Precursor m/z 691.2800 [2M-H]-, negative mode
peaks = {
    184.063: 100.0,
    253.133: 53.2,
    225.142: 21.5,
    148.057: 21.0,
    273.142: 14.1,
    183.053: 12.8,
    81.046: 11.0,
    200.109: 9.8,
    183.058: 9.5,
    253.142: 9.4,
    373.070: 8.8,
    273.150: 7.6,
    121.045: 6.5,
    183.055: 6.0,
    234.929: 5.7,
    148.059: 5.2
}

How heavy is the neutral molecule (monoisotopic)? 346.1441. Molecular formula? C17H19FN4O3. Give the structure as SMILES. O=C(Cn1cc(C(=O)O)nn1)NC(c1ccccc1F)C1CCCC1. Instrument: Bruker timsTOF Pro 2. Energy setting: 60 eV. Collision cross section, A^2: 251.7.
